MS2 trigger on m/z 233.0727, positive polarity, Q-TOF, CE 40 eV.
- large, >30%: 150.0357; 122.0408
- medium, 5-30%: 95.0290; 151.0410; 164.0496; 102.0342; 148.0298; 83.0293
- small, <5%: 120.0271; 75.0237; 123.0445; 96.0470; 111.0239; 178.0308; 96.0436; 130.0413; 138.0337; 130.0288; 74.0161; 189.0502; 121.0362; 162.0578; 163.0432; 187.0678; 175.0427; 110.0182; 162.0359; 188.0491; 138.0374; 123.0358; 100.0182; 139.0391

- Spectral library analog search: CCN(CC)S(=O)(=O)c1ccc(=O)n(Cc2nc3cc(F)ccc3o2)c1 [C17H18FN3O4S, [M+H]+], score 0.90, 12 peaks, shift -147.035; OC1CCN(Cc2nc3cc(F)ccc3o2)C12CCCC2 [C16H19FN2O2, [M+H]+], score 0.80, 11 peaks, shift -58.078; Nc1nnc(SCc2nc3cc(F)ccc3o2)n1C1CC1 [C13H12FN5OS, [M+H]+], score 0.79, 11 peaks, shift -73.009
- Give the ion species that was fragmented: [M+H-H2O]+
- What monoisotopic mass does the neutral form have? 250.0754
- What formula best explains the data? C12H11FN2O3
- Which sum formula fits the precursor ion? C12H10FN2O2+
- Exercise: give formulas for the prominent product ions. 150.0357 C8H5FNO+; 122.0408 C7H5FN+; 120.0271 C7H3FN+; 111.0239 C6H4FO+; 102.0342 C7H4N+; 96.0436 C5H6NO+; 95.0290 C6H4F+; 83.0293 C5H4F+
- Propose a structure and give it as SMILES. Cc1cc(CC(=O)Nc2cc(F)ccc2O)no1
